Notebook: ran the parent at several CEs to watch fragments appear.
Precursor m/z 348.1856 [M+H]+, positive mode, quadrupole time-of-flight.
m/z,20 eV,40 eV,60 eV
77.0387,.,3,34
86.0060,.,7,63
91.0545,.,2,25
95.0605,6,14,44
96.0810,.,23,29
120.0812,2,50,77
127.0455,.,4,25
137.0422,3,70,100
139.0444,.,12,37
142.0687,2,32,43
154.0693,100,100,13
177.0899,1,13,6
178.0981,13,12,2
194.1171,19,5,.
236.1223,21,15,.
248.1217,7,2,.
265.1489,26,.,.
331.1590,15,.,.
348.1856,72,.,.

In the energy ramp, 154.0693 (C8H12NS+) starts as the base peak and 137.0422 (C8H9S+) ends as it.
Assigned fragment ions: 331.1590 C17H23N4OS+; 236.1223 C12H18N3S+; 194.1171 C9H14N4O+; 178.0981 C9H12N3O+; 177.0899 C9H11N3O+; 154.0693 C8H12NS+; 142.0687 C7H12NS+; 139.0444 C7H9NS+. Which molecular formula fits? C17H25N5OS. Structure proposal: Cn1cc(C2NC(=O)CCC2NCc2cnc(C(C)(C)C)s2)cn1.
